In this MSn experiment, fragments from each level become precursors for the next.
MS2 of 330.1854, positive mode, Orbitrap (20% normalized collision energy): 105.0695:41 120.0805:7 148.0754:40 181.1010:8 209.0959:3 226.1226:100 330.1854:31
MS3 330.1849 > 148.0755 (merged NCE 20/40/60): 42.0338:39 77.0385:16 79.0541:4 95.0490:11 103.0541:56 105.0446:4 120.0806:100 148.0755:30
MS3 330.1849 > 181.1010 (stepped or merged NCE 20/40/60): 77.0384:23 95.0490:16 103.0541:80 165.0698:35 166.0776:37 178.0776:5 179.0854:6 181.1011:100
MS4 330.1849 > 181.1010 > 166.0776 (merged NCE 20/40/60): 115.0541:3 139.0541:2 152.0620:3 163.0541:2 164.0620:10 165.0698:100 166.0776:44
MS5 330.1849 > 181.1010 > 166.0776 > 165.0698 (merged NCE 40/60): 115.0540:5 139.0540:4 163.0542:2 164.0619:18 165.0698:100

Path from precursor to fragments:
C23H24NO+ -(C14H14)-> C9H10NO+
C23H24NO+ -(C9H11NO)-> C14H13+ -(CH3)-> C13H10+ -(H)-> C13H9+
In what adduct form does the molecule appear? [M+H]+. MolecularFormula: C23H23NO. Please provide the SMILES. CC(NC(=O)C(C)(c1ccccc1)c1ccccc1)c1ccccc1.
